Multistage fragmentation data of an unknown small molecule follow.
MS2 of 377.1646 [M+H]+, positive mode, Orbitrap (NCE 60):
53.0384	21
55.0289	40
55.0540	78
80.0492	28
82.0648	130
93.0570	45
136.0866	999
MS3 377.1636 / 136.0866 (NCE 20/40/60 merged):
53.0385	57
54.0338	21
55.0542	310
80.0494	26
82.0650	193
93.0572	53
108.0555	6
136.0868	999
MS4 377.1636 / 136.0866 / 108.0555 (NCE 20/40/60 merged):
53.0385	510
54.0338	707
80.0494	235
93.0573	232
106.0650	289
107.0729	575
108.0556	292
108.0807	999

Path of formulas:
C16H19F2N8O+, minus C9H9F2N5O gives C7H10N3+, minus C2H4 gives C5H6N3+
Formula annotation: C16H18F2N8O
Give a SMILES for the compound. c1(C(=O)Nc2cnn(Cc3nnc4n3CCCC4)c2)ccnn1CC(F)F
